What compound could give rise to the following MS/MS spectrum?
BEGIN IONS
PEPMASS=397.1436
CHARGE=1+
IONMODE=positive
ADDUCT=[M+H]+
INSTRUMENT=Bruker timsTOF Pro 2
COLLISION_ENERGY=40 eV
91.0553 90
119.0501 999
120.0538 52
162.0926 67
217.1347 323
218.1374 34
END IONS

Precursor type [M+H]+; M(neutral) = 397.1436 - 1.0073 = 396.1363 Da.
Accurate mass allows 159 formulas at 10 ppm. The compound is C21H21ClN4O2 (+2.6 ppm, 13 rings plus double bonds).
Identify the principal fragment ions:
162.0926 C10H12NO+, loss of C11H10ClN3O
119.0501 C8H7O+, loss of C13H15ClN4O
91.0553 C7H7+, loss of C14H15ClN4O2
Here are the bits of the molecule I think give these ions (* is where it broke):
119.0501 *C(=O)c1ccc(C)cc1
91.0553 *c1ccc(C)cc1
The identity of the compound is Cc1ccc(C(=O)N2CCN(Cc3nnc(-c4ccccc4Cl)o3)CC2)cc1, formula C21H21ClN4O2.
